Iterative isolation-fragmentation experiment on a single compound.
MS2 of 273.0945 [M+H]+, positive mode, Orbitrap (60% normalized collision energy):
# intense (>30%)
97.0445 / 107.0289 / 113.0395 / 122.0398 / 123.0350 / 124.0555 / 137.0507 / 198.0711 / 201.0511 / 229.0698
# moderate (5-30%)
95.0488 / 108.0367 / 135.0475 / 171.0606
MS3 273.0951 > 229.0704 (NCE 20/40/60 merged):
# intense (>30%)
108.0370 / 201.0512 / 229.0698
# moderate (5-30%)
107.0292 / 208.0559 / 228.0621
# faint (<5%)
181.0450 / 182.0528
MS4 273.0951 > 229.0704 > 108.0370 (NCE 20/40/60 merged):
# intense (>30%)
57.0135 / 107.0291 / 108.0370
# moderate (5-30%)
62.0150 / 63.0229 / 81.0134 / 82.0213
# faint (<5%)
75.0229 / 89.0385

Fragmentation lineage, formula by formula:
C14H11F2N4+ -(H2N3)-> C14H9F2N+
{"formula": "C14H10F2N4", "smiles": "Nc1c(-c2ccc(F)cc2)nnn1-c1ccccc1F"}
